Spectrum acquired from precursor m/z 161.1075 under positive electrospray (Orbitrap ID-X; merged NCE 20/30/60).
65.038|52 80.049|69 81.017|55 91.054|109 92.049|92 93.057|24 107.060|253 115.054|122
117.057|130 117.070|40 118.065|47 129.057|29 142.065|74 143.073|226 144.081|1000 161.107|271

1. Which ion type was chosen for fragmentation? [M+H]+
2. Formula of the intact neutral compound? C10H12N2
3. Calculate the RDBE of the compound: 6
4. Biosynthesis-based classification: Alkaloids / Nicotinic acid alkaloids
5. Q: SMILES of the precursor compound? C1=CCC(c2cccnc2)NC1
6. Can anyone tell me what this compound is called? Anatabine
